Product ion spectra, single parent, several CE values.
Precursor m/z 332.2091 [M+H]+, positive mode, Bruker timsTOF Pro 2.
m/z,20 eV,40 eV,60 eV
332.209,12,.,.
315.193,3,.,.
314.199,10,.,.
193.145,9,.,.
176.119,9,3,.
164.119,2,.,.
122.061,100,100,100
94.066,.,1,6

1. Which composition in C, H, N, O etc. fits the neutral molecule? C17H25N5O2
2. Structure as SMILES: CCc1nnc(C2CC(O)C(CNC(=O)c3ccn(C)c3C)C2)[nH]1
